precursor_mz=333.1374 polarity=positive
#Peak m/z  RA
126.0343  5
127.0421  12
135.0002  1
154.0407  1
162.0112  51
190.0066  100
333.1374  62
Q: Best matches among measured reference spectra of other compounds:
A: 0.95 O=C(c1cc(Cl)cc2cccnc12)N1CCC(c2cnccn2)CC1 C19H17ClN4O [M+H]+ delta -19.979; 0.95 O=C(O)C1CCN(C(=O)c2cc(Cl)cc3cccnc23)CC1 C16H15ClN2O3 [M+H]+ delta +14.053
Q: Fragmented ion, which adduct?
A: [M+H]+
Q: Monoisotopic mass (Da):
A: 332.1292
Q: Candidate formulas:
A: C13H24ClF3N2S (+0.1 ppm), C18H21ClN2O2 (+2.9 ppm), C16H25FO2S2 (+6.4 ppm), C15H25ClN2O2S (-7.2 ppm); 65 CHNOPSFCl formulas within 10 ppm
Q: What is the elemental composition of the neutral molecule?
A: C18H21ClN2O2
Q: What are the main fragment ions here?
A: 190.0066 C10H5ClNO+; 162.0112 C9H5ClN+; 127.0421 C9H5N+
Q: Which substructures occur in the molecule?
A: amide; benzene ring; pyridine; pyrrolidine; aryl chloride
Q: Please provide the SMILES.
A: CC(C)COC1CCN(C(=O)c2cc(Cl)cc3cccnc23)C1
Q: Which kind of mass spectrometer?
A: Bruker timsTOF Pro 2
Q: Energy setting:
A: 20/40/60 eV combined
